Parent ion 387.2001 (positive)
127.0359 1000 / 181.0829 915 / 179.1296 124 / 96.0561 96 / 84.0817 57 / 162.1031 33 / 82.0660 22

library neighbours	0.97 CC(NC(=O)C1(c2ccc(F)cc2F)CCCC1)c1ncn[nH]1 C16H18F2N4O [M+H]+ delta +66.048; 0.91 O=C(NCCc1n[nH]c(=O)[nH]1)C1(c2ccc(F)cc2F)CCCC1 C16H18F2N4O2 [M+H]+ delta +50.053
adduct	[M+H]+
formula	C21H24F2N4O
fragments	181.0829 C11H11F2+; 179.1296 C9H15N4+; 127.0359 C7H5F2+; 96.0561 C4H6N3+; 84.0817 C5H10N+
smiles	O=C(N1CCC(Nc2cccnn2)CC1)C1(c2ccc(F)cc2F)CCCC1
instrument	Bruker timsTOF Pro 2
collision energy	40 eV
ccs	184.1
